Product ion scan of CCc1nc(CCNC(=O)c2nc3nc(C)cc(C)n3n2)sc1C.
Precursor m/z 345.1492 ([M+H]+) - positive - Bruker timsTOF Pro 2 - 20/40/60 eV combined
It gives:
m/z	I
154.069	100
345.150	48
139.046	12
192.089	12
175.062	9
197.075	5
138.038	2
